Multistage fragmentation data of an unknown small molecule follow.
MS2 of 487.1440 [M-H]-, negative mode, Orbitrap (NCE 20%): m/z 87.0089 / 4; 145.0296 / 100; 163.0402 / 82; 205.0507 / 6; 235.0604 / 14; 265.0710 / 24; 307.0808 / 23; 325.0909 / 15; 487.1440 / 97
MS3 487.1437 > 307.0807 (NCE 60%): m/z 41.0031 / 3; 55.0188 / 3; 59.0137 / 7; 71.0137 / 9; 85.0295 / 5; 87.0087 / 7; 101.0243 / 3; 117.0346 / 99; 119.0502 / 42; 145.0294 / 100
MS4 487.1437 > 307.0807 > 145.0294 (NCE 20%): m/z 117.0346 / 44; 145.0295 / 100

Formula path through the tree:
C21H27O13- -(C6H12O6)-> C15H15O7- -(C6H10O5)-> C9H5O2-
Write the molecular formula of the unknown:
C21H28O13
Identify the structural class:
Cinnamic acids and derivatives / Hydroxycinnamic acids and derivatives
Propose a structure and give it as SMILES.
O=C(C=Cc1ccc(O)cc1)OCC1OC(OC2(CO)OC(CO)C(O)C2O)C(O)C(O)C1O
